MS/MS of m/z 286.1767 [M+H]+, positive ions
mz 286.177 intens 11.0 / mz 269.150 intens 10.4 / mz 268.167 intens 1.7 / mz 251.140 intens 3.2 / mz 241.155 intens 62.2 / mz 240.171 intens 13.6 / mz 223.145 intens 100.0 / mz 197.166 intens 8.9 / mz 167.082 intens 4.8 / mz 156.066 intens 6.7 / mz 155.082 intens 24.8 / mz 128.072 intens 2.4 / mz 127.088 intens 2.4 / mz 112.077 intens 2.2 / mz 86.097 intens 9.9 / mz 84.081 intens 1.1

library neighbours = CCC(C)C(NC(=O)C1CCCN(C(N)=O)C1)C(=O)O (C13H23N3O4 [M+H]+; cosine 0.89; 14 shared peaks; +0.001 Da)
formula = C13H23N3O4
precursor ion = C13H24N3O4+
fragments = 241.155 C12H21N2O3+, 223.145 C12H19N2O2+, 155.082 C7H11N2O2+
smiles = CC(C)CC(NC(=O)C1CCCN(C(N)=O)C1)C(=O)O
instrument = Bruker timsTOF Pro 2
collision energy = 20 eV
ccs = 168.7
